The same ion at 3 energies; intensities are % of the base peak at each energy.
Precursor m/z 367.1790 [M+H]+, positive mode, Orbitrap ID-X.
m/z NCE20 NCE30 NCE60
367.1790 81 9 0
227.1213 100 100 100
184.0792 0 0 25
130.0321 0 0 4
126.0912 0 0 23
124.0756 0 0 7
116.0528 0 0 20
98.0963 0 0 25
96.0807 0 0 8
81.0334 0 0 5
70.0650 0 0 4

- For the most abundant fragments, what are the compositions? 227.1213 C11H19N2OS+, 184.0792 C9H14NOS+, 126.0912 C7H12NO+, 116.0528 C5H10NS+, 98.0963 C6H12N+
- what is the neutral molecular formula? C17H26N4O3S
- 2D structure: O=C(C1CCCN(Cc2nnc(C3CCOC3)o2)C1)N1CCSCC1
